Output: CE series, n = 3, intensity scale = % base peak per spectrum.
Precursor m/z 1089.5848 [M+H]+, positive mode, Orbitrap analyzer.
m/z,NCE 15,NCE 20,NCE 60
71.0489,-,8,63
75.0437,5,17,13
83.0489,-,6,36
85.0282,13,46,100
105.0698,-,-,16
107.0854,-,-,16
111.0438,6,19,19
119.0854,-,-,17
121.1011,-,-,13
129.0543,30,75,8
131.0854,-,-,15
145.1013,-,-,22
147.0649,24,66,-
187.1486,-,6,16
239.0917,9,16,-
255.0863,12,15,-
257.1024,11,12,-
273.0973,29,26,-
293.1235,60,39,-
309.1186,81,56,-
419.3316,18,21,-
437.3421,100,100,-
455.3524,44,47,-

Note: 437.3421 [C30H45O2+] is the top peak at low CE, replaced by 85.0282 [C4H5O2+] once the energy is high.
Which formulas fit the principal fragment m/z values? 455.3524 C30H47O3+, 437.3421 C30H45O2+, 419.3316 C30H43O+, 309.1186 C12H21O9+, 293.1235 C12H21O8+, 273.0973 C12H17O7+, 187.1486 C14H19+, 147.0649 C6H11O4+. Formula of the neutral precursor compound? C54H88O22. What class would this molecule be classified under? Lipids and lipid-like molecules > Prenol lipids > Terpene glycosides. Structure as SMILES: CC1OC(OC2C(CO)OC(OC3C(O)C(CO)OC(OC4CCC5(C)C(CCC6(C)C5C=CC57OCC8(CCC(C)(C)CC85)C(O)CC67C)C4(C)CO)C3OC3OC(C)C(O)C(O)C3O)C(O)C2O)C(O)C(O)C1O.
